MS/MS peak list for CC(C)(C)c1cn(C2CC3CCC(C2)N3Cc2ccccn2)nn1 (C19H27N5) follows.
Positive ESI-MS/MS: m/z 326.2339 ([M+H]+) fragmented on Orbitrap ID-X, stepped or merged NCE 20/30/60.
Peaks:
BIG PEAKS (> 30 %): m/z 201.1389 326.2342
MID-SIZE PEAKS (5–30 %): m/z 67.0542 93.0574 94.0652 109.0887 110.0601 159.0919
